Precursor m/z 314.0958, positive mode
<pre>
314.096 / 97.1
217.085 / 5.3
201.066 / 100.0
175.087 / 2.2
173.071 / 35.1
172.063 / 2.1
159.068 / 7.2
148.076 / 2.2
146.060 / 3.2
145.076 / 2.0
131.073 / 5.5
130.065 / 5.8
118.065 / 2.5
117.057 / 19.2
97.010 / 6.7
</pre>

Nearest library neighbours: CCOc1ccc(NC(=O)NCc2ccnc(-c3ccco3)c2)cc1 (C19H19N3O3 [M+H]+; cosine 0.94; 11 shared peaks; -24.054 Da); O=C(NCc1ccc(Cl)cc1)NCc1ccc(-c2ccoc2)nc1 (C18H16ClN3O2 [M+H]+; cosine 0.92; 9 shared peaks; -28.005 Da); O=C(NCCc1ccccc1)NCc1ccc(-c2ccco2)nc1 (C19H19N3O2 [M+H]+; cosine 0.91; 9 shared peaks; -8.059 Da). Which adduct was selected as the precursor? [M+H]+. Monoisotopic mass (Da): 313.0885. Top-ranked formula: C16H15N3O2S. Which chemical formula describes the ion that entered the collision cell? C16H16N3O2S+. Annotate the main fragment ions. 201.066 C11H9N2O2+, 173.071 C10H9N2O+, 159.068 C10H9NO+, 117.057 C8H7N+, 97.010 C5H5S+. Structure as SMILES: c1c(CNC(=O)NCc2cccs2)ccnc1-c1ccco1. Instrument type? Orbitrap ID-X. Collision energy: stepped or merged NCE 20/30/45/60.
